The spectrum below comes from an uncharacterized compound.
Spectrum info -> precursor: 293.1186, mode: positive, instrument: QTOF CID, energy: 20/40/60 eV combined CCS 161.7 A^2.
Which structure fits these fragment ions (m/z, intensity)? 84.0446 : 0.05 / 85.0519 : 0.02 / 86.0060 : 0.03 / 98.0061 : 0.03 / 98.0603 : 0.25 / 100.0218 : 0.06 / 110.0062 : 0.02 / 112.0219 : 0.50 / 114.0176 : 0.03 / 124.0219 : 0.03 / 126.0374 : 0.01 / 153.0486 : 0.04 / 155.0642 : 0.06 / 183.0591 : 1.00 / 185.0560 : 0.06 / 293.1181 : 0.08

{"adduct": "[M+H]+", "formula": "C12H16N6OS", "smiles": "c1csc(C2CN(Cc3nnnn3C3CC3)CCO2)n1"}
